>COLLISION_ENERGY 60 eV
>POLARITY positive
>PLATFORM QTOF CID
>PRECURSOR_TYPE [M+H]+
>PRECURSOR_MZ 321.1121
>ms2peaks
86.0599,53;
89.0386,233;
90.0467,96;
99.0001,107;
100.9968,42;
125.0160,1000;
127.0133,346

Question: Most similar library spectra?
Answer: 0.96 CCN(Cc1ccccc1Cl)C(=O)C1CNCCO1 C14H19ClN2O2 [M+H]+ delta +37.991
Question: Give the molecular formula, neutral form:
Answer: C15H17ClN4O2
Question: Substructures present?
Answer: amide, secondary amine, benzene ring, morpholine, pyrazole, aryl chloride
Question: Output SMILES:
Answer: O=C(Nc1ccnn1Cc1ccc(Cl)cc1)C1CNCCO1
Question: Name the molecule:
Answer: N-{1-[(4-chlorophenyl)methyl]-1H-pyrazol-5-yl}morpholine-2-carboxamide
